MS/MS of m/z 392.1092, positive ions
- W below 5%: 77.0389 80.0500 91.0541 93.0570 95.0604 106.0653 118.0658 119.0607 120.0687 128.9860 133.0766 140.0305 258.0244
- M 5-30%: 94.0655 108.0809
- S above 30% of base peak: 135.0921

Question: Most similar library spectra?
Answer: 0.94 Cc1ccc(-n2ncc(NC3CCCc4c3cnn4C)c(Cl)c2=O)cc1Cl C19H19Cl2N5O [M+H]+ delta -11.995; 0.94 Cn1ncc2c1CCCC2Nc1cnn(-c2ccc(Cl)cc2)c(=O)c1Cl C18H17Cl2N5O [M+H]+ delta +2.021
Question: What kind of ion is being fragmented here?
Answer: [M+H]+
Question: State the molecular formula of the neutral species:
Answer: C18H16ClF2N5O
Question: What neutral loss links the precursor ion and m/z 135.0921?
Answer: C10H6ClF2N3O
Question: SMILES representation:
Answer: Cn1ncc2c1CCCC2Nc1cnn(-c2ccc(F)cc2F)c(=O)c1Cl
Question: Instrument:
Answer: Bruker timsTOF Pro 2
Question: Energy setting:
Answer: 60 eV
Question: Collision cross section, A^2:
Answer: 191.2
